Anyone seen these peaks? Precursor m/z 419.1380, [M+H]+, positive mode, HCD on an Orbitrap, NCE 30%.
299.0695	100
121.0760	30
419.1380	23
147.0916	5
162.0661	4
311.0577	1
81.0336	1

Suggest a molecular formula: C22H19ClN6O. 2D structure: Clc1ccc(-c2nnc(-c3cccnc3N3CCN(c4ccccn4)CC3)o2)cc1. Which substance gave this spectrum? 1-{3-[5-(4-CHLOROPHENYL)-1,3,4-OXADIAZOL-2-YL]PYRIDIN-2-YL}-4-(PYRIDIN-2-YL)PIPERAZINE.
